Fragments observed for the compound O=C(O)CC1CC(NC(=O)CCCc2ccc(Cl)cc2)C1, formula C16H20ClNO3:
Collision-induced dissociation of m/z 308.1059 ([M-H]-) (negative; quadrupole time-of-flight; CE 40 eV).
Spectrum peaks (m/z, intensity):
x: [84.0459, 110.0605, 111.0439, 125.0152, 126.0923, 128.0715, 196.0529, 308.0999]
abundance: [54, 3, 3, 7, 15, 100, 16, 3]
annotation: ["C4H6NO-", "C6H8NO-", "C6H7O2-", "C7H6Cl-", "C7H12NO-", "C6H10NO2-", "C10H11ClNO-", null]
